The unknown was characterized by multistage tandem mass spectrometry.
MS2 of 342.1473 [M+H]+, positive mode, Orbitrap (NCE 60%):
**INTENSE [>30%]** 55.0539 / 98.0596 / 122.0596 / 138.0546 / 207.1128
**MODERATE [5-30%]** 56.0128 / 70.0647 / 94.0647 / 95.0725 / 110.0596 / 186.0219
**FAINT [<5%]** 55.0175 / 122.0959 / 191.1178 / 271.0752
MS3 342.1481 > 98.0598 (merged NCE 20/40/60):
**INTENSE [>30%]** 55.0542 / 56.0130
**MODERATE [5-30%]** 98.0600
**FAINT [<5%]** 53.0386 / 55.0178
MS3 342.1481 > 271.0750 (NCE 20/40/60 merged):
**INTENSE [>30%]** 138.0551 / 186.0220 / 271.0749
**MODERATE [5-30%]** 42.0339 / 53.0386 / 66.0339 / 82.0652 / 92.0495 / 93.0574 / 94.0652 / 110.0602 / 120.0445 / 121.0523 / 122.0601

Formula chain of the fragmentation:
C15H24N3O4S+ -(C10H16N2O3S)-> C5H8NO+
C15H24N3O4S+ -(C4H9N)-> C11H15N2O4S+
Formula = C15H23N3O4S
Smiles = Cc1c(S(=O)(=O)N2CCOCC2)cc(C(=O)N2CCCC2)n1C
Name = 4-{[1,2-DIMETHYL-5-(PYRROLIDINE-1-CARBONYL)-1H-PYRROL-3-YL]SULFONYL}MORPHOLINE
